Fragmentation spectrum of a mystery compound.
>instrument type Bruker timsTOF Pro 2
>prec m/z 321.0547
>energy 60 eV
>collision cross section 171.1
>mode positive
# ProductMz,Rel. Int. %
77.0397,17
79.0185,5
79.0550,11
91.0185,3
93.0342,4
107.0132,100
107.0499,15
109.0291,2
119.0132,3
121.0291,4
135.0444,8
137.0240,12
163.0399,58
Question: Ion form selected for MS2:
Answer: [M+H]+
Question: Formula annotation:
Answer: C14H12N2O5S
Question: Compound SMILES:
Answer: C(NC(=O)c1cccc2c1OCCO2)c1nc(C(=O)O)cs1
Question: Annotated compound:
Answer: 2-{[(2,3-dihydro-1,4-benzodioxin-5-yl)formamido]methyl}-1,3-thiazole-4-carboxylic acid
